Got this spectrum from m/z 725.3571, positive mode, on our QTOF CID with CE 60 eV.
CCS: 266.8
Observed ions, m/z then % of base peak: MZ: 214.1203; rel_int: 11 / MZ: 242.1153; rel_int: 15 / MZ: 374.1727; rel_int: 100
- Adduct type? [2M+Na]+
- Formula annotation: C22H25NO3
- Structure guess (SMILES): O=C(N1CCC(COCc2ccccc2)C1)C1(O)Cc2ccccc2C1
